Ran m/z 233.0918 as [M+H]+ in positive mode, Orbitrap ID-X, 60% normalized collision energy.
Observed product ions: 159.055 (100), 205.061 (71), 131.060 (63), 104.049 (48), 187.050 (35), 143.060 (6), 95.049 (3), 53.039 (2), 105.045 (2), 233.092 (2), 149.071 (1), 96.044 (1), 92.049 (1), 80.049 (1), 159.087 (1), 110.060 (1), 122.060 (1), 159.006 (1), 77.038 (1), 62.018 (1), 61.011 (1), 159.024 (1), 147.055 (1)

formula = C12H12N2O3
np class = Alkaloids / Nicotinic acid alkaloids / Pyridine alkaloids
name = nalidixic acid
smiles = CCn1cc(C(=O)O)c(=O)c2ccc(C)nc21
